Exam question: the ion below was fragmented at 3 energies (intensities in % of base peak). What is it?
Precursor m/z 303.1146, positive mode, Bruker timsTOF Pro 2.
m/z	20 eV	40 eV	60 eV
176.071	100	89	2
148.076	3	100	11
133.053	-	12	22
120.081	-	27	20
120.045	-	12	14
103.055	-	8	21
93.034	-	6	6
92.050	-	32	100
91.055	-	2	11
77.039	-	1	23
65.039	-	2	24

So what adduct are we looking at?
[M+H]+
Annotated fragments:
77.039 C6H5+
What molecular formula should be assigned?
C16H15FN2O3
SMILES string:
CCC(=O)Nc1cccc(C(=O)Nc2ccc(O)cc2F)c1
